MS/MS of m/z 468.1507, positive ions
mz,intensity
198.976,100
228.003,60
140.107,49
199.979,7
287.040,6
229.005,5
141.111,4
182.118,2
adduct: [M+H]+
neutral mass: 467.1420
formula: C21H30BrN3O4
precursor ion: C21H31BrN3O4+
groups: amide; methoxy; benzene ring; piperidine; aryl bromide
smiles: CNC(=O)CN(Cc1cc(OC)ccc1Br)C(=O)CCC1CCN(C(C)=O)CC1
instrument: Bruker timsTOF Pro 2
collision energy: 40 eV
ccs: 193.5
